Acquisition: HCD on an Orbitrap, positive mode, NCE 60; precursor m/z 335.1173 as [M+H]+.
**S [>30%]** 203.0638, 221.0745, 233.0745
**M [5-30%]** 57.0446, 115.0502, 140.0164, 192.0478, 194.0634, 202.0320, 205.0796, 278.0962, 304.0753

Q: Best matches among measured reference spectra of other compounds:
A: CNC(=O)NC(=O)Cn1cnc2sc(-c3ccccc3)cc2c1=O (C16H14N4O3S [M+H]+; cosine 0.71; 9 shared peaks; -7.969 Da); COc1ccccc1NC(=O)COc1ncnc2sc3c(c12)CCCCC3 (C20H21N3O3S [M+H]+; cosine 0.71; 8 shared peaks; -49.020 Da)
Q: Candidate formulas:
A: C15H18N4O3S (+0.2 ppm), C13H20F2N4S2 (+0.8 ppm), C10H21F2N2O6P (-1.5 ppm); 41 CHNOPSFCl formulas within 5 ppm
Q: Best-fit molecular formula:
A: C15H18N4O3S
Q: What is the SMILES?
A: C(=O)(NC)NC(=O)Cn1cnc2sc3c(c2c1=O)CCCCC3
